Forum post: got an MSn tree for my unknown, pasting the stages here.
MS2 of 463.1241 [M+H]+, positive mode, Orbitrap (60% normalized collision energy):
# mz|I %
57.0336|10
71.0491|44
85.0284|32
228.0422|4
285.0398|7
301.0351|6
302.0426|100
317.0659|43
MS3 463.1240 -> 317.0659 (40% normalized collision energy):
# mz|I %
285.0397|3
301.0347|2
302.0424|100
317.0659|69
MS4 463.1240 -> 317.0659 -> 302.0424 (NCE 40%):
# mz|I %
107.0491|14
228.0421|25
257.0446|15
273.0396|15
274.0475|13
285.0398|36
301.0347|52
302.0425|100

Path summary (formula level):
C22H23O11+ -(C6H10O4)-> C16H13O7+ -(CH3)-> C15H10O7+
1. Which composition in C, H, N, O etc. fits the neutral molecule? C22H22O11
2. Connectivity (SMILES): COc1cc(O)c2c(=O)c(OC3OC(C)C(O)C(O)C3O)c(-c3ccc(O)cc3)oc2c1O
